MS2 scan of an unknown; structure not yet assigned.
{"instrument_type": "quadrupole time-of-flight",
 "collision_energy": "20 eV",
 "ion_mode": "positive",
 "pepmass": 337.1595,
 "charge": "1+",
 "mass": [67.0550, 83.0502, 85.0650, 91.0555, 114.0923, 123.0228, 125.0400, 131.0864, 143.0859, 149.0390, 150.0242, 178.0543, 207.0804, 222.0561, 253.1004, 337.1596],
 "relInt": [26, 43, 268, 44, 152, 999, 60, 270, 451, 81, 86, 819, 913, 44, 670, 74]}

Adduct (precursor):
[M+H]+
Which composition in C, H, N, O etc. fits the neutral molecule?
C17H24N2O3S
What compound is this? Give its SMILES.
CN(C1CCOCC1)S(=O)(=O)N1CC=C(c2ccccc2)CC1
